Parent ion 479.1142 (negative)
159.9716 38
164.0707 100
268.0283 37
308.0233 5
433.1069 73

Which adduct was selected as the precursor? [M+HCOO]-
Calculate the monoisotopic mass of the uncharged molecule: 434.1164
Possible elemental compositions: C18H28Cl2F3O2P (+0.9 ppm), C22H24Cl2N2O3 (-0.9 ppm), C18H27O8PS (-1.0 ppm), C12H19ClN10O6 (-4.1 ppm), C17H26N2O7S2 (-4.9 ppm); 134 CHNOPSFCl formulas within 5 ppm
Candidate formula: C22H24Cl2N2O3
Anyone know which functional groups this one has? amide; imide; benzene ring; aryl chloride
SMILES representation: O=C(Nc1ccc(Cl)c(Cl)c1)C1CCC(N2C(=O)C3C4CCC(C4)C3C2=O)CC1
Any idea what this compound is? N-(3,4-dichlorophenyl)-4-(1,3-dioxooctahydro-2H-4,7-methanoisoindol-2-yl)cyclohexanecarboxamide
Instrument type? Orbitrap ID-X, MSn scans merged into one pseudo-MS2
Energy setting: stepped or merged NCE 15/20/40/60
